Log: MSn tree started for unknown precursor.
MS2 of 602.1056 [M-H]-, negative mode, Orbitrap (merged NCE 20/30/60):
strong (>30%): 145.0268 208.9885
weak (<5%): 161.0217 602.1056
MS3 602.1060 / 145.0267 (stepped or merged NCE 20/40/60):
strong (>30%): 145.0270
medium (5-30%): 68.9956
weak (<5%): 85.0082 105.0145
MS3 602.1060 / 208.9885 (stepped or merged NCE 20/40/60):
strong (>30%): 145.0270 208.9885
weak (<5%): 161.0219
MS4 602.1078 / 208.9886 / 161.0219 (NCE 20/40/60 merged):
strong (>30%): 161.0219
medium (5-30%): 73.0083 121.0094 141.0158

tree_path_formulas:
C27H22F6NO6S-, minus C20H18F3NO6S gives C7H4F3-
C27H22F6NO6S-, minus C20H18F3NO4 gives C7H4F3O2S-, minus OS gives C7H4F3O-
FORMULA: C27H23F6NO6S
SMILES: c12cc(-c3cc(F)cc(OC(F)F)c3)ccc1OC(CC(C)(C)C(=O)O)CN2S(=O)(=O)c1cccc(C(F)(F)F)c1
NAME: Cintirorgon
